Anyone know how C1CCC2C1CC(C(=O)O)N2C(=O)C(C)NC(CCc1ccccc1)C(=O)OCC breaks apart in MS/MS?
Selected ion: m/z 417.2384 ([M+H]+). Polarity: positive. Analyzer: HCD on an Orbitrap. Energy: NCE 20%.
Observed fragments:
Abundant: 234.1491
Less abundant: 156.1019,343.2024,417.2390
Low abundance: 119.0849
